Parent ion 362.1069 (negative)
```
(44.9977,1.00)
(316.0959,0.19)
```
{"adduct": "[M+HCOO]-", "neutral_mass": "317.1086", "candidate_formulas": "C17H19NO3S (+0.4 ppm), C9H21ClFN5O2S (-0.5 ppm), C7H15ClF3N9 (-1.3 ppm), C10H19N7OS2 (-1.7 ppm), C11H20N5O2PS (+3.7 ppm); 25 CHNOPSFCl formulas within 5 ppm", "formula": "C17H19NO3S", "instrument": "Orbitrap ID-X", "collision_energy": "NCE 20"}
